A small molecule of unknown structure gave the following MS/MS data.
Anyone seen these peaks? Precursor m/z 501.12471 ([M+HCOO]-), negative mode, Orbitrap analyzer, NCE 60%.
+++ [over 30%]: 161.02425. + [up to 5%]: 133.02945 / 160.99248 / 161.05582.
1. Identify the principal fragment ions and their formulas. 161.02425 C9H5O3-
2. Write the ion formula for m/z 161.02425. C9H5O3-
3. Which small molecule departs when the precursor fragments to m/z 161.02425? C12H20O11
4. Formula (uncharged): C20H24O12
5. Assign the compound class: Coumarins and derivatives / Coumarin glycosides
6. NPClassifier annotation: Shikimates and Phenylpropanoids / Coumarins
7. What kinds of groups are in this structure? alcohol, glycoside, benzene ring
8. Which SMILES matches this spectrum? O=c1ccc2ccc(OC3OC(COC4OCC(O)(CO)C4O)C(O)C(O)C3O)cc2o1
9. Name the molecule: apiosylskimmin
